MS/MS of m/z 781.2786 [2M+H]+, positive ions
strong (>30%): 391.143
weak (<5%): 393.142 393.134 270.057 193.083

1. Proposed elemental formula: C18H22N4O4S
2. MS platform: Bruker timsTOF Pro 2
3. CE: 20 eV
4. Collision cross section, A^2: 263.2
